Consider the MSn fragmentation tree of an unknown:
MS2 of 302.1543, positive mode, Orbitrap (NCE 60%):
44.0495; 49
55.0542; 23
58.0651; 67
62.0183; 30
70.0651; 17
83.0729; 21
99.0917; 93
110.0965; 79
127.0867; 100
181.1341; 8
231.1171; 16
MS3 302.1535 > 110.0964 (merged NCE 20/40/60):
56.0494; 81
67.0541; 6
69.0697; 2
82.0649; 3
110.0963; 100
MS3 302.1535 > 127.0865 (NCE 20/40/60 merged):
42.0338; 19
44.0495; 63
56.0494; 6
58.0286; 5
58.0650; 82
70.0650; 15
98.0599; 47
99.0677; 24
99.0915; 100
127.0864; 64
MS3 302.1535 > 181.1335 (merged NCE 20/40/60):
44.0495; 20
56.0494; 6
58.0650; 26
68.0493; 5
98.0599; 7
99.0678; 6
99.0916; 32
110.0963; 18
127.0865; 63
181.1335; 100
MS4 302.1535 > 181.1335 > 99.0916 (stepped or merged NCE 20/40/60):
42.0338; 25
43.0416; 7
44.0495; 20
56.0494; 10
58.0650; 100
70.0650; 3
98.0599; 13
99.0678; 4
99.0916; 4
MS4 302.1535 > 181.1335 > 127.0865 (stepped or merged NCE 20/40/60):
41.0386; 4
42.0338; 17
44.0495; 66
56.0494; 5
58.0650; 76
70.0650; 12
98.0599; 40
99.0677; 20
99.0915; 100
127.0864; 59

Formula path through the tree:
C13H24N3O3S+ -(C6H12N2O3S)-> C7H12N+
C13H24N3O3S+ -(C7H13NO2S)-> C6H11N2O+
C13H24N3O3S+ -(C3H7NO2S)-> C10H17N2O+ -(C5H6O)-> C5H11N2+
C13H24N3O3S+ -(C3H7NO2S)-> C10H17N2O+ -(C4H6)-> C6H11N2O+
Q: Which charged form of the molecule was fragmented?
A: [M+H]+
Q: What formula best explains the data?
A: C13H23N3O3S
Q: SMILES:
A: CN1CCC(N2CCC(NS(=O)(=O)C3CC3)CC2)C1=O
